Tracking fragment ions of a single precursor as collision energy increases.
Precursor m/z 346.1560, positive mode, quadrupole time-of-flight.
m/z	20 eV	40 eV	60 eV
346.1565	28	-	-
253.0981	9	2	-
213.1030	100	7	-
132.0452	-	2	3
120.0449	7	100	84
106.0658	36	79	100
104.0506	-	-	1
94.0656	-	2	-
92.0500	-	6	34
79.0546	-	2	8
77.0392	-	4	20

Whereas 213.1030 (C13H13N2O+) is the most intense fragment under gentle conditions, 106.0658 (C7H8N+) prevails under harsh ones.
adduct	[M+H]+
fragments	213.1030 C13H13N2O+, 120.0449 C7H6NO+, 106.0658 C7H8N+, 92.0500 C6H6N+, 77.0392 C6H5+
formula	C21H19N3O2
name	N-phenyl-4-[2-(phenylamino)acetamido]benzamide
smiles	O=C(CNc1ccccc1)Nc1ccc(C(=O)Nc2ccccc2)cc1
